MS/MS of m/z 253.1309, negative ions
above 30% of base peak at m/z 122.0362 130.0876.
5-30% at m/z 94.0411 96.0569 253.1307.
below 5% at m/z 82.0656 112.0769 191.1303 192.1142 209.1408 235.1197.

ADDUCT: [M-H]-
CANDIDATE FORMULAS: C11H18N4O3 (+1.1 ppm), C6H19ClN8O (+4.5 ppm), C9H23N2O4P (-5.4 ppm), C10H22O7 (+6.4 ppm), C11H21ClF2N2 (+8.0 ppm); 10 CHNOPSFCl formulas within 10 ppm
FORMULA: C11H18N4O3
PRECURSOR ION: C11H17N4O3-
FRAGMENTS: 130.0876 C6H12NO2-, 122.0362 C5H4N3O-, 96.0569 C4H6N3-
SMILES: CCCCC(NC(=O)Cc1nc(C)n[nH]1)C(=O)O
NAME: 2-[2-(3-methyl-1H-1,2,4-triazol-5-yl)acetamido]hexanoic acid
INSTRUMENT: Bruker timsTOF Pro 2
COLLISION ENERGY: stepped 20/40/60 eV
CCS: 162.2
